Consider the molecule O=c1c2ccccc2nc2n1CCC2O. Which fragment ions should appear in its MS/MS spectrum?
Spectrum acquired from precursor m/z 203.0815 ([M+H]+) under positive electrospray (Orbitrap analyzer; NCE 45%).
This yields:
|| ProductMz || relative abundance || Annotation ||
|| 82.029 || 17.5 ||  ||
|| 130.065 || 6.1 ||  ||
|| 157.076 || 6.4 || C10H9N2+ ||
|| 158.060 || 5.2 || C10H8NO+ ||
|| 167.061 || 3.0 || C11H7N2+ ||
|| 184.064 || 4.2 || C11H8N2O+ ||
|| 185.071 || 100.0 || C11H9N2O+ ||
|| 203.082 || 2.0 || C11H11N2O2+ ||
